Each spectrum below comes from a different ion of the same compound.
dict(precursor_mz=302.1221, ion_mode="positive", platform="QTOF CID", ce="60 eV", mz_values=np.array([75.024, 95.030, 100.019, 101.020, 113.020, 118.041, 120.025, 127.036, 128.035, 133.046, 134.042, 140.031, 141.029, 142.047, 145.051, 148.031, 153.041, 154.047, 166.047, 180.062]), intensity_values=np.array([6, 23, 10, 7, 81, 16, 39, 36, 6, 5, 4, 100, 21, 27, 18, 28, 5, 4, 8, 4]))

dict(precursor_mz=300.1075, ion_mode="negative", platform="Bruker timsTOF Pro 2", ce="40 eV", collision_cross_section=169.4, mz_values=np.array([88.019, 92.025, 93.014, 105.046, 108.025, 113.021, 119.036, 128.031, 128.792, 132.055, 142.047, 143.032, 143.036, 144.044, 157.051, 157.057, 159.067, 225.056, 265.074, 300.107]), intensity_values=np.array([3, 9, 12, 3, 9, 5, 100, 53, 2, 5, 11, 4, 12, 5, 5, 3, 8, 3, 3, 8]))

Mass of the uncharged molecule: 301.1148 from 302.1221 as [M+H]+; 301.1148 from 300.1075 as [M-H]-.
FORMULA: C15H13F2N5
FRAGMENTS: from the [M+H]+ precursor, 142.047 C7H6F2N+; 140.031 C7H4F2N+; 127.036 C7H5F2+; 120.025 C7H3FN+; 113.020 C6H3F2+
SMILES: N#Cc1nccnc1NC1CCN(c2ccc(F)cc2F)C1
